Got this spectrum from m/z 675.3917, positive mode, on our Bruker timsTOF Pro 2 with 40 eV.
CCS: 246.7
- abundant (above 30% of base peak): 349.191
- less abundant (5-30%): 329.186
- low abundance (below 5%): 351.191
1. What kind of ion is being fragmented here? [2M+Na]+
2. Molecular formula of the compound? C17H27FN2O3
